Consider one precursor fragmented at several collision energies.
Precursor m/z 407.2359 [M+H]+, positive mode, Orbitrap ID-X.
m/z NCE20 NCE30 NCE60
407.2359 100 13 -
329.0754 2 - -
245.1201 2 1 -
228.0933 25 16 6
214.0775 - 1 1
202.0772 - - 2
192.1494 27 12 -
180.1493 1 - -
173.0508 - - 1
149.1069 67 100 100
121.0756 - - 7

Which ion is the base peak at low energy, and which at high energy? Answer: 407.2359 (C23H28FN6+) and 149.1069 (C9H13N2+), respectively.
{"formula": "C23H27FN6", "smiles": "CN(Cc1c2c(nn1C)CCCC2)C1CN(c2ccc(-c3ccc(F)cc3)nn2)C1"}
